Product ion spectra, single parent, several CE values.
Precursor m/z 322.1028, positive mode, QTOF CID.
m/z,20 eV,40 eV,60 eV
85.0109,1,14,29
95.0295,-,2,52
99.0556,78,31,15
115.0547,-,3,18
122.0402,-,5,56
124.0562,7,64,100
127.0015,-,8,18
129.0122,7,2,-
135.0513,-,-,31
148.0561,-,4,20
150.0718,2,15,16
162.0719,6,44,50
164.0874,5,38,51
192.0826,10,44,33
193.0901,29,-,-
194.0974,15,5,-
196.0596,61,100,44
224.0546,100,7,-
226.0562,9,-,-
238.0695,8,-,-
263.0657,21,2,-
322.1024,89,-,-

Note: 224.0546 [C11H11FNOS+] is the top peak at low CE, replaced by 124.0562 [C7H7FN+] once the energy is high.
Q: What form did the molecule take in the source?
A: [M+H]+
Q: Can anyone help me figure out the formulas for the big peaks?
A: 263.0657 C13H12FN2OS+; 224.0546 C11H11FNOS+; 196.0596 C10H11FNS+; 194.0974 C11H13FNO+; 193.0901 C11H12FNO+; 192.0826 C11H11FNO+; 164.0874 C10H11FN+; 162.0719 C10H9FN+
Q: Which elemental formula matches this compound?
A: C15H16FN3O2S
Q: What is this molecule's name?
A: 1-(3-fluorophenyl)-3-{[(5-methyl-1,2,4-oxadiazol-3-yl)methyl]sulfanyl}piperidin-2-one
Q: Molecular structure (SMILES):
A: Cc1nc(CSC2CCCN(c3cccc(F)c3)C2=O)no1
